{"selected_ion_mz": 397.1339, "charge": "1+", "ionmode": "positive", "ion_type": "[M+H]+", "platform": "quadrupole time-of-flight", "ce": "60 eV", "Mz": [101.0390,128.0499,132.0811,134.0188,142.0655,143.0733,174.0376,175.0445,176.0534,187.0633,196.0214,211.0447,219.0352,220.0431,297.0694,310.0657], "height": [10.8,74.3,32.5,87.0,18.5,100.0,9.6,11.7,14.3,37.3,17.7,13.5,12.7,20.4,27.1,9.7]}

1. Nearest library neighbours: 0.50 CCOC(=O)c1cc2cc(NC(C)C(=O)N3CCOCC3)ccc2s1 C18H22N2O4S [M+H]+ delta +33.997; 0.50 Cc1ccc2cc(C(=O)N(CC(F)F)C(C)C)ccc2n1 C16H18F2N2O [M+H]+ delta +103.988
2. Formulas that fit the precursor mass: C18H14F2N8O (+1.9 ppm), C20H20N4O3S (+2.6 ppm), C14H21N8O2PS (+5.2 ppm); 168 CHNOPSFCl formulas within 10 ppm
3. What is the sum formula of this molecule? C20H20N4O3S
4. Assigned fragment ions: 128.0499 C9H6N+; 101.0390 C8H5+
5. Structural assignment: CCc1n[nH]c(=O)c(-c2nc(-c3ccc(N4CCOC4=O)cc3)cs2)c1CC
6. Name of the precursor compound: 5,6-diethyl-4-{4-[4-(2-oxo-1,3-oxazolidin-3-yl)phenyl]-1,3-thiazol-2-yl}-2,3-dihydropyridazin-3-one
